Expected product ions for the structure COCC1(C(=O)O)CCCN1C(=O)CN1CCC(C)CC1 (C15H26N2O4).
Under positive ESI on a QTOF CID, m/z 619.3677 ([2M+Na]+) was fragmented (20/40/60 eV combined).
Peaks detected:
High, over 30%: 321.1790 [C15H26N2NaO4+] | Mid, 5 to 30%: 112.1137 [C7H14N+], 118.0635 [C6H9NNa+] | Low, up to 5%: 70.0664 [C4H8N+]
Ion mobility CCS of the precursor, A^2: 240.7
